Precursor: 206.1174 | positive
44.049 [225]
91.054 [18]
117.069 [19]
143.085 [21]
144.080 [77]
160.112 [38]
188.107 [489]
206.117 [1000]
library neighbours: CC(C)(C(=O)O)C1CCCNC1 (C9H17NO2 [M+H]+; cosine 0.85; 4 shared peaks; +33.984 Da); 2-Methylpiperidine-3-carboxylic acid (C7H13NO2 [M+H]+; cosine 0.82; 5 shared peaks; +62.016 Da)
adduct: [M+H]+
candidate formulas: C12H15NO2 (-0.8 ppm), C7H16ClN5 (+3.4 ppm), C5H15N7S (-4.1 ppm)
formula: C12H15NO2
fragments: 188.107 C12H14NO+, 160.112 C11H14N+, 144.080 C10H10N+, 44.049 C2H6N+
smiles: O=C(O)C1CNCC(c2ccccc2)C1
name: 5-phenylpiperidine-3-carboxylic acid
instrument: Orbitrap ID-X
collision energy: NCE 20
